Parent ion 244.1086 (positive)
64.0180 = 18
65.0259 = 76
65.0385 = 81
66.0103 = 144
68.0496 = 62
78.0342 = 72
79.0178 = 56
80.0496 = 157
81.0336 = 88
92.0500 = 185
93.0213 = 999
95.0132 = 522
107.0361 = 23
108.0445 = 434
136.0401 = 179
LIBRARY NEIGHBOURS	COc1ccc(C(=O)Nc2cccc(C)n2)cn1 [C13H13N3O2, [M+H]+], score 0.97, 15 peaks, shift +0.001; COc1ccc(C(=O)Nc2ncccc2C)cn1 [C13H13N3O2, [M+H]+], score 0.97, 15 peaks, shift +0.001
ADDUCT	[M+H]+
NEUTRAL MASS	243.1008
FORMULA	C13H13N3O2
PRECURSOR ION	C13H14N3O2+
FRAGMENTS	136.0401 C7H6NO2+, 108.0445 C6H6NO+, 93.0213 C5H3NO+, 92.0500 C6H6N+, 80.0496 C5H6N+, 78.0342 C5H4N+, 68.0496 C4H6N+, 65.0259 C4H3N+
SMILES	COc1ccc(C(=O)Nc2cc(C)ccn2)cn1
INSTRUMENT	Bruker timsTOF Pro 2
COLLISION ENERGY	60 eV
CCS	154.8
